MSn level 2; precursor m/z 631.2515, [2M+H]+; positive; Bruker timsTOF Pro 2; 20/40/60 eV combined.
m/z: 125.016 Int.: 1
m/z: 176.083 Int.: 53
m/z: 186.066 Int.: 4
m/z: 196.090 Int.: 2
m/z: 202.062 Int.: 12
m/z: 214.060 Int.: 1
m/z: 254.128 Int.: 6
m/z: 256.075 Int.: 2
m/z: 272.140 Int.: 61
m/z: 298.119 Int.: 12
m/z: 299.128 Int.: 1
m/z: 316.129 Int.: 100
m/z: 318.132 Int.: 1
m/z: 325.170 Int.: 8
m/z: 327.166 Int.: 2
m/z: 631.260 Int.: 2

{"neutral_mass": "315.1219", "formula": "C16H17N3O4", "fragments": "316.129 C16H18N3O4+, 298.119 C16H16N3O3+, 272.140 C15H18N3O2+, 254.128 C15H16N3O+, 202.062 C10H8N3O2+, 186.066 C10H8N3O+, 176.083 C9H10N3O+", "groups": "carboxylic acid, amide, benzene ring, imidazole", "smiles": "CC1(C)CC1(C(=O)O)C(=O)Nc1cccc(-n2cc[nH]c2=O)c1"}
